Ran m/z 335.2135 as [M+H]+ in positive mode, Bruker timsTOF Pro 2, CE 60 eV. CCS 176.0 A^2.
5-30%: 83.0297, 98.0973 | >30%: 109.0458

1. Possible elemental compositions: C21H31ClO (-0.4 ppm), C19H27FN2O2 (+1.7 ppm), C18H32ClFO2 (-3.8 ppm), C14H28ClFN6 (+4.3 ppm), C14H27F5N2O (+5.6 ppm); 21 CHNOPSFCl formulas within 10 ppm
2. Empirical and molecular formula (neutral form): C19H27FN2O2
3. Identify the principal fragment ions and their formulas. 109.0458 C7H6F+; 98.0973 C6H12N+
4. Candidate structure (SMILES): CC(=O)NCC1CCN(C(=O)C(C)CCc2ccccc2F)CC1
5. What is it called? N-({1-[4-(2-fluorophenyl)-2-methylbutanoyl]piperidin-4-yl}methyl)acetamide
